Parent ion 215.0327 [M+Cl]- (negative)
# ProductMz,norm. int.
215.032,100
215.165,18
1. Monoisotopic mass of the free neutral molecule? 180.0634
2. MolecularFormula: C6H12O6
3. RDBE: 1
4. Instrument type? Orbitrap ID-X
5. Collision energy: NCE 15/20/60 merged
